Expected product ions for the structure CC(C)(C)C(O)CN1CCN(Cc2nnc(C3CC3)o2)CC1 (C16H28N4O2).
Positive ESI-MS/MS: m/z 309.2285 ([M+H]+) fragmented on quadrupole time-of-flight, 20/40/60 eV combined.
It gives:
309.2289 (78, C16H29N4O2+), 199.1815 (100, C11H23N2O+), 143.1189 (12, C7H15N2O+), 124.1008 (3, C7H12N2+), 113.1084 (4, C6H13N2+), 100.0768 (3, C5H10NO+), 98.0851 (21, C5H10N2+), 97.0772 (4, C5H9N2+), 86.0615 (2, C4H8NO+)
CCS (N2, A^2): 178.5
